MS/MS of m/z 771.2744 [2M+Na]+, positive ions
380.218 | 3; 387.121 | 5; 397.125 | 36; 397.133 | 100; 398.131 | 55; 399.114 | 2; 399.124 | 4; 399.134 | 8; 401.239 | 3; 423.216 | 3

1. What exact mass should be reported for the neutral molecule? 374.1413
2. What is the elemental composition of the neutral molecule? C18H22N4O3S
3. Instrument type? Bruker timsTOF Pro 2
4. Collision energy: 40 eV
5. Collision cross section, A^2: 272.4
